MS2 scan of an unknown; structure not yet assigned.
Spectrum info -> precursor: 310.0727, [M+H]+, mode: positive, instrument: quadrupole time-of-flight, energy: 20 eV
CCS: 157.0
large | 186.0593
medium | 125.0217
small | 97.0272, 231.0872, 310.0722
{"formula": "C12H14F3NO3S", "smiles": "CN(C(=O)CCC(F)(F)F)c1ccccc1S(C)(=O)=O"}
